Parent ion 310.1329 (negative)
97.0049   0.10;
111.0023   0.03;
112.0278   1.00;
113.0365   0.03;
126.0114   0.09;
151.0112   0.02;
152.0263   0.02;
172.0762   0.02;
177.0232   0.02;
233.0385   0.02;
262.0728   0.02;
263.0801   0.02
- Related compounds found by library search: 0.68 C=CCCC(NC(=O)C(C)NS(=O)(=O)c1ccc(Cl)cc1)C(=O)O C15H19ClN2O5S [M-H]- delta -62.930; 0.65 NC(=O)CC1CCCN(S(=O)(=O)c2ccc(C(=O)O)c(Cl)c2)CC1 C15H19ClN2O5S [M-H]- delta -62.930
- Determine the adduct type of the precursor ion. [M-H]-
- Formula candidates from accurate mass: C15H22ClN3O2 (+0.4 ppm), C12H23ClFN3O3 (-3.3 ppm), C13H21N5O2S (-4.6 ppm), C8H19ClFN9O (+5.3 ppm); 28 CHNOPSFCl formulas within 10 ppm
- Anyone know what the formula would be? C15H22ClN3O2
- Canonical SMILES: CCNc1ccc(Cl)cc1C(=O)NC(C(=O)NC)C(C)C
- Molecule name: 2-{[5-chloro-2-(ethylamino)phenyl]formamido}-N,3-dimethylbutanamide
- Instrument: Bruker timsTOF Pro 2
- Which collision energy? 60 eV
- Collision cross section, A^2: 184.9
